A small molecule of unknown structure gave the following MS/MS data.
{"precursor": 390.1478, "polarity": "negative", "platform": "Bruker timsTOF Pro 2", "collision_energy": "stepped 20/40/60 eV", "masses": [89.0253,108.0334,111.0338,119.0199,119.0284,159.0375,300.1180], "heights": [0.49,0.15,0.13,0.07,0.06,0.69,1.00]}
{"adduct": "[M+CH3COO]-", "formula": "C17H18FN3O3", "name": "2-(2-fluorophenyl)-2-[2-(methoxymethyl)-5H,6H,7H,8H-pyrido[4,3-d]pyrimidin-6-yl]acetic acid", "smiles": "c1ccc(F)c(C(C(=O)O)N2CCc3nc(COC)ncc3C2)c1"}
